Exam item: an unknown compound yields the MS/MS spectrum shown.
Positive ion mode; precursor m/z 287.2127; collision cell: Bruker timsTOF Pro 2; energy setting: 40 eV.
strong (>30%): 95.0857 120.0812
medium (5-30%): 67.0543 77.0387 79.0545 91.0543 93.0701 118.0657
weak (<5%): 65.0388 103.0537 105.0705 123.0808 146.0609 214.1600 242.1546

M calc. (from [M+H]+): 287.2127 - 1.0073 = 286.2054 Da
Entry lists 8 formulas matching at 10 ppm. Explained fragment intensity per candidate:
C15H27FN2O2 -0.8 ppm, 63%
C16H31O2P -2.6 ppm, 63%
C18H26N2O +3.2 ppm, 99%
C11H23FN8 +8.6 ppm, 94%
C15H30N2OS -8.6 ppm, 63%
No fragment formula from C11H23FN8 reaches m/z 146.0609, yet C18H26N2O explains it as C9H8NO+.
Taking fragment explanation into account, C18H26N2O ranks highest (+3.2 ppm; RDBE 7).
MS2 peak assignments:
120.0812 C8H10N+, loss of C10H17NO
118.0657 C8H8N+, loss of C10H19NO
95.0857 C7H11+, loss of C11H16N2O
93.0701 C7H9+, loss of C11H18N2O
91.0543 C7H7+, loss of C11H20N2O; benzyl/tropylium
79.0545 C6H7+, loss of C12H20N2O
67.0543 C5H7+, loss of C13H20N2O
Explained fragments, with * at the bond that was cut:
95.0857 *C1CCC2CC2C1
93.0701 *C1CCC2CC2C1
Pretty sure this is CN(C)Cc1ccc(CNC(=O)C2CCC3CC3C2)cc1 - formula checks out as C18H26N2O.
